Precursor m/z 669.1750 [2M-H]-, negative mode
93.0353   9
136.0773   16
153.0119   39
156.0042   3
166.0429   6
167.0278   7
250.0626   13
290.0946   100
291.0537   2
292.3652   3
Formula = C17H18ClNO4
Smiles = c1cc(Cl)ccc1C1CN(C(C)c2ccc(C(=O)O)o2)CCO1
Name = 5-{1-[(2R)-2-(4-chlorophenyl)morpholin-4-yl]ethyl}furan-2-carboxylic acid
Instrument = Bruker timsTOF Pro 2
Collision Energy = 60 eV
Ccs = 256.1
